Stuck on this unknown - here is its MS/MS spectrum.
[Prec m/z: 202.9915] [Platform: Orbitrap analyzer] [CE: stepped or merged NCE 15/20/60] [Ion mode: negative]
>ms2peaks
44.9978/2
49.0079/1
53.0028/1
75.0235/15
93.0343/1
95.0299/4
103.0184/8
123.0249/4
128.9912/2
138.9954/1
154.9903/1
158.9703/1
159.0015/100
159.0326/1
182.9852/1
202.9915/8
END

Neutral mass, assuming [M-H]-: 202.9915 + 1.0073 = 203.9988 Da.
5 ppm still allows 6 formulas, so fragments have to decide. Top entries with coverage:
C7H6FO4P 0.0 ppm, 99%
C8H6ClFO3 -0.9 ppm, 99%
C6H2F2N2O4 +2.5 ppm, 75%
C9H4N2O2S -2.8 ppm, 89%
C11H5ClO2 +4.8 ppm, 21%
Tied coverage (C8H6ClFO3 / C7H6FO4P). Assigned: C8H6ClFO3 | -0.9 ppm | RDBE 5
Peak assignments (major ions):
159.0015 C7H5ClFO-, loss of carbon dioxide (CO2)
123.0249 C7H4FO-, loss of CHClO2
103.0184 C7H3O-, loss of CH2ClFO2
95.0299 C6H4F-, loss of C2HClO3
75.0235 C6H3-, loss of C2H2ClFO3
Structural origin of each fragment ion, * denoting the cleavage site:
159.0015 *C(O)c1ccc(Cl)cc1F
123.0249 *c1ccc(C(*)O)c(F)c1
95.0299 *c1ccc(*)c(F)c1
All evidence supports C8H6ClFO3 with the connectivity O=C(O)C(O)c1ccc(Cl)cc1F.
